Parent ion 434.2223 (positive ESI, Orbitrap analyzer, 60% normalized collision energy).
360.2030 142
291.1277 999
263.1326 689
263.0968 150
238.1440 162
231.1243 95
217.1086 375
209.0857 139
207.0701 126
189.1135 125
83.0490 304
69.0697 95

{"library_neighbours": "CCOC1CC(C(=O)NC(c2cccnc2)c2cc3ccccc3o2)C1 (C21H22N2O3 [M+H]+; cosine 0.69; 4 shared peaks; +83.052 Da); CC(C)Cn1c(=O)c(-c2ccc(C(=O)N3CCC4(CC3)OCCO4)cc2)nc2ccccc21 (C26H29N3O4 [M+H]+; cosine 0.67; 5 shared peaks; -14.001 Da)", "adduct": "[M+H]+", "formula": "C21H31N5O3S", "fragments": "291.1277 C14H19N4OS+, 263.1326 C13H19N4S+, 217.1086 C11H13N4O+", "class": "Azaspirodecane derivatives", "groups": "amide, thioether, piperidine, pyrimidine", "smiles": "O=C(C1CCN(c2cnc(N3CCSCC3)nc2)CC1)N1CCC2(CC1)OCCO2", "name": "8-{1-[2-(THIOMORPHOLIN-4-YL)PYRIMIDIN-5-YL]PIPERIDINE-4-CARBONYL}-1,4-DIOXA-8-AZASPIRO[4.5]DECANE"}
